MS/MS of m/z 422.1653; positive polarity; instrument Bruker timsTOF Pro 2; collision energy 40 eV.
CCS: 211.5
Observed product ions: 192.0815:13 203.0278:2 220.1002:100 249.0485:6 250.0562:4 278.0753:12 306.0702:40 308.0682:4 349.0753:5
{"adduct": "[M+H]+", "formula": "C22H23N5O2S", "name": "3-tert-butyl-1-{2-[(5,6-diphenyl-1,2,4-triazin-3-yl)sulfanyl]acetyl}urea", "smiles": "CC(C)(C)NC(=O)NC(=O)CSc1nnc(-c2ccccc2)c(-c2ccccc2)n1"}
